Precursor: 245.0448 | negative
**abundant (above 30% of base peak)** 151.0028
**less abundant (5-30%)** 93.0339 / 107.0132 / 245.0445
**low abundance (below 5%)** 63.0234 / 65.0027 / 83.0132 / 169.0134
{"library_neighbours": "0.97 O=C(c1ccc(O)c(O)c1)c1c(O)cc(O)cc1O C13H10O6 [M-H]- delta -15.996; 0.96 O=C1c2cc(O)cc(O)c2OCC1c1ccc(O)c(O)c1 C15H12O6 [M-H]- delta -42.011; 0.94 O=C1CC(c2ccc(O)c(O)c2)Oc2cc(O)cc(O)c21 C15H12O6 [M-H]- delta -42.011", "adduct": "[M-H]-", "neutral_mass": "246.0528", "formula": "C13H10O5", "fragments": "151.0028 C7H3O4-, 107.0132 C6H3O2-, 93.0339 C6H5O-", "class": "Benzene and substituted derivatives", "np_class": "Polyketides / Phloroglucinols / Acyl phloroglucinols", "smiles": "O=C(c1ccc(O)cc1)c1c(O)cc(O)cc1O", "name": "iriflophenone", "main_family": "Iridaceae", "instrument": "Orbitrap ID-X", "collision_energy": "NCE 30%"}
